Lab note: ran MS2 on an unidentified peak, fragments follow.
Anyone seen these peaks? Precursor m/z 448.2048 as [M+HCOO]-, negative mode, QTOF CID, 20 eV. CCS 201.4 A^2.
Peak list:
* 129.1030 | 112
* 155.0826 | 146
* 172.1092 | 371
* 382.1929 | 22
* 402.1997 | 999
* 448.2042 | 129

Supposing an [M+HCOO]- ion, M works out to 448.2048 - 44.9982 = 403.2066 Da.
formula_candidates=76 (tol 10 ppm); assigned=C22H27F2N3O2; error=-1.3 ppm; rdbe=10
Main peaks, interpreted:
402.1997 C22H26F2N3O2-, loss of formic acid from the adduct (CH2O2)
172.1092 C7H14N3O2-, loss of C16H14F2O2
155.0826 C7H11N2O2-, loss of C16H17F2NO2
129.1030 C6H13N2O-, loss of C17H15F2NO3
The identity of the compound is CC(C)(C)C(NC(=O)NC(Cc1ccccc1F)Cc1ccccc1F)C(N)=O, formula C22H27F2N3O2.
